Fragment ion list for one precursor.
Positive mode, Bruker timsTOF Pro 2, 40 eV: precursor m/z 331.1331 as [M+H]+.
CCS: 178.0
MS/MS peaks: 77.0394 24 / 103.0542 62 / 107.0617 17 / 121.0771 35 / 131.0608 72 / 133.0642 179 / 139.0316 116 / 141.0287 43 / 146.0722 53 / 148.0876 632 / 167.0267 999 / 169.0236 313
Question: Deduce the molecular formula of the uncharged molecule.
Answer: C17H19ClN4O
Question: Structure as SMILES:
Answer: Cc1cc(Cl)c(C(=O)N2CCCC2c2ccc(N)nn2)cc1C
